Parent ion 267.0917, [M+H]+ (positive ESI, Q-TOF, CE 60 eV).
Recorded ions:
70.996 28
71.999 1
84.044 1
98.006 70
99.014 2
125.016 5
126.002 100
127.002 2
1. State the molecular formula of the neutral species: C11H14N4O2S
2. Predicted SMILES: CC(=O)NC(C)(C)c1noc(-c2scnc2C)n1
